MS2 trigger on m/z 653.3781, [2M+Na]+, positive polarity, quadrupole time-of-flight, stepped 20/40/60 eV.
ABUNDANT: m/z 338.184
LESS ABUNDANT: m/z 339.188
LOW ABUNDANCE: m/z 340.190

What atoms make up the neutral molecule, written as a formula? C18H25N3O2. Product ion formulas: 338.184 C18H25N3NaO2+.
